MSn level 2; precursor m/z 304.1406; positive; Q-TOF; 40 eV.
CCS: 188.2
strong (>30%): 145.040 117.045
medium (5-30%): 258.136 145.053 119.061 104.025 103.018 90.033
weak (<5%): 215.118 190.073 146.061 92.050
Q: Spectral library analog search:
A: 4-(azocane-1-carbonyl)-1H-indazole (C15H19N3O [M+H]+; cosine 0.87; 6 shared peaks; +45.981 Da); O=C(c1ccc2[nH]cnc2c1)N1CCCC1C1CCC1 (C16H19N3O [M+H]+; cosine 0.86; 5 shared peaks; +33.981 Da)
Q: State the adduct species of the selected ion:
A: [M+H]+
Q: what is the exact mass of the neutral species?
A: 303.1331
Q: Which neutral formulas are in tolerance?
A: C14H17N5O3 (+0.6 ppm), C14H25NO2S2 (+2.2 ppm), C11H21ClF3N3O (+2.6 ppm), C11H23F2NO4S (+5.7 ppm), C12H14FN9 (-7.6 ppm); 29 CHNOPSFCl formulas within 10 ppm
Q: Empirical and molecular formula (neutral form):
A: C14H17N5O3
Q: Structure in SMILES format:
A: CC(C)CC(NC(=O)c1ccc(-n2cnnn2)cc1)C(=O)O
